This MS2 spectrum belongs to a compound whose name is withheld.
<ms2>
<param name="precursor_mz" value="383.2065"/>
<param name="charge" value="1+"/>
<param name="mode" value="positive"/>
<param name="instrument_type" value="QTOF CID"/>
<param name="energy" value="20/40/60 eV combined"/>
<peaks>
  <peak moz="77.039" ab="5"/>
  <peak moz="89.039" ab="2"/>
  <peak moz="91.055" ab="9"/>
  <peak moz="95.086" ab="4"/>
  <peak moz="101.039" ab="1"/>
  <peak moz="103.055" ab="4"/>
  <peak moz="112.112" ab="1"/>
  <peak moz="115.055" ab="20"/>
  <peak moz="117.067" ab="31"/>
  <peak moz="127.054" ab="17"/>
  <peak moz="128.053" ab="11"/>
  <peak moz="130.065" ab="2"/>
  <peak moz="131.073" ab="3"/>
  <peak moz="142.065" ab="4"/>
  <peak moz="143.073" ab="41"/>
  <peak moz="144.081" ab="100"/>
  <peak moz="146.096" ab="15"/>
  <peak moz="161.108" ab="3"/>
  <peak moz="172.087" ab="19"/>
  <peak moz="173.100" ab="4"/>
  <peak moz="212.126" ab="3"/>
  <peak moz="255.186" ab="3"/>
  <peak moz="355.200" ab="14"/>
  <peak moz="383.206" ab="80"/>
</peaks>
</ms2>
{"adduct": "[M+H]+", "formula": "C19H25F3N4O", "smiles": "CC(NCC1CCCCC1OCC(F)(F)F)c1ccccc1-n1ccnn1"}
